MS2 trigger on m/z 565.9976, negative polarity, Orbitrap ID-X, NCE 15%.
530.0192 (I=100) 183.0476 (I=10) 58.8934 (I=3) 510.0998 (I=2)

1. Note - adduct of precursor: [M+Cl]-
2. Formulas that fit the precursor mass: C23H18Cl2F3NO4S (-0.7 ppm), C29H14N3O2PS2 (+3.2 ppm), C29H16Cl2FNO2S (+3.6 ppm); 320 CHNOPSFCl formulas within 5 ppm
3. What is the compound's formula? C23H18Cl2F3NO4S
4. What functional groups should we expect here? amide; sulfone; benzene ring; trifluoromethyl; aryl chloride
5. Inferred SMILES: CCS(=O)(=O)c1ccc(CC(=O)Nc2cc(Cl)c(-c3ccccc3OC(F)(F)F)c(Cl)c2)cc1
